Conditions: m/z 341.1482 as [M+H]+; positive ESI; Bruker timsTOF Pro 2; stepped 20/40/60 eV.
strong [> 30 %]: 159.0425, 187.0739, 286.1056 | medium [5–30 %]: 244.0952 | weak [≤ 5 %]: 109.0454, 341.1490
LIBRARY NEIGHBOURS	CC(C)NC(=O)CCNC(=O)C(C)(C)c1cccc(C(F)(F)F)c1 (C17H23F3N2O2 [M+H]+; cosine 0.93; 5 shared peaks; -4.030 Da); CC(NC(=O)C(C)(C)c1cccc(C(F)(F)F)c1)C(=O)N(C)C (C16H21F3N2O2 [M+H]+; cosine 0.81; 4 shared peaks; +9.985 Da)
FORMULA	C17H19F3N2O2
FRAGMENTS	286.1056 C14H15F3NO2+, 244.0952 C12H13F3NO+, 187.0739 C10H10F3+
NAME	2-methyl-N-{2-[(prop-2-yn-1-yl)carbamoyl]ethyl}-2-[3-(trifluoromethyl)phenyl]propanamide
SMILES	C#CCNC(=O)CCNC(=O)C(C)(C)c1cccc(C(F)(F)F)c1
